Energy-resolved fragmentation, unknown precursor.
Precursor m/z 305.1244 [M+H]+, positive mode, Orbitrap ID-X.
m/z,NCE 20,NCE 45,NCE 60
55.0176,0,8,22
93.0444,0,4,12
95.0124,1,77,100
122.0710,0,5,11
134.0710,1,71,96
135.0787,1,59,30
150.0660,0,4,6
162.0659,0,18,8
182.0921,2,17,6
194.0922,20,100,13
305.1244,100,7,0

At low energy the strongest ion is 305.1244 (C14H17N4O4+), but at high energy 95.0124 (C5H3O2+) outgrows it.
fragments	194.0922 C9H12N3O2+; 182.0921 C8H12N3O2+; 162.0659 C8H8N3O+; 135.0787 C7H9N3+; 134.0710 C7H8N3+; 122.0710 C6H8N3+; 95.0124 C5H3O2+; 93.0444 C5H5N2+
formula	C14H16N4O4
smiles	COC(=O)C1CCc2nnc(CNC(=O)c3ccco3)n2C1
